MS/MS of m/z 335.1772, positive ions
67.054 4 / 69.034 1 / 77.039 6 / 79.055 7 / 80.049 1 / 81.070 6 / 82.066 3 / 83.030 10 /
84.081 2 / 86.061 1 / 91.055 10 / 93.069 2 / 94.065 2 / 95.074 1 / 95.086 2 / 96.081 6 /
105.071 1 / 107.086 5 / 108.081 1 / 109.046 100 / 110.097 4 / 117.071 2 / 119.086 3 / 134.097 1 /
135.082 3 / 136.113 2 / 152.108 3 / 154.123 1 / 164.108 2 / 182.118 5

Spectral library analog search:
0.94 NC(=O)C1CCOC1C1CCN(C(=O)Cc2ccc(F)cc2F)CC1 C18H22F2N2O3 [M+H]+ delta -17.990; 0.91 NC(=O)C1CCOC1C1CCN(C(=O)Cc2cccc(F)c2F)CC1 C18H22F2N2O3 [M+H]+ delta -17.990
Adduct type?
[M+H]+
Formula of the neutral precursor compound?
C18H23FN2O3
Which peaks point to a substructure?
109.046 = fluorobenzyl, 77.039 = phenyl
Notes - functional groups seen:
amide, benzene ring, piperidine, aryl fluoride
Assigned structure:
NC(=O)C1CCOC1C1CCN(C(=O)Cc2ccc(F)cc2)CC1
Instrument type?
Bruker timsTOF Pro 2
Collision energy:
60 eV
Collision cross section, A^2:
178.8
